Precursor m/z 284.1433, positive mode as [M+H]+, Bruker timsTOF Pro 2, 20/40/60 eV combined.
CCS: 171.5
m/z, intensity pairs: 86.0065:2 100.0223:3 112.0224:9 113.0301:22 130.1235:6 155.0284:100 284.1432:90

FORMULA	C13H21N3O2S
SMILES	CCC1(C)CN(C(=O)NCc2scnc2C)CCO1
NAME	2-ethyl-2-methyl-N-[(4-methyl-1,3-thiazol-5-yl)methyl]morpholine-4-carboxamide
